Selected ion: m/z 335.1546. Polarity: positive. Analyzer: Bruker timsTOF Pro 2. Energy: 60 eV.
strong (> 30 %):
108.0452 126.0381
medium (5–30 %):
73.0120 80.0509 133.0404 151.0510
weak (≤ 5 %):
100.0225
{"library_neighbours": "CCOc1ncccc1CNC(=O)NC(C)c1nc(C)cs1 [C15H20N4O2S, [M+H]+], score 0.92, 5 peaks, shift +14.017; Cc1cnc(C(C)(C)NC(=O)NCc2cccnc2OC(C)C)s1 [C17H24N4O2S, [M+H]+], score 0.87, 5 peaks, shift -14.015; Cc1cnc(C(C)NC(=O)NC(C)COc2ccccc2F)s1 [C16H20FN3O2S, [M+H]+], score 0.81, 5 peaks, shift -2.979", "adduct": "[M+H]+", "neutral_mass": "334.1463", "formula": "C16H22N4O2S", "smiles": "CCCOc1ccc(CNC(=O)NC(C)c2nc(C)cs2)cn1", "name": "3-[1-(4-methyl-1,3-thiazol-2-yl)ethyl]-1-[(6-propoxypyridin-3-yl)methyl]urea"}
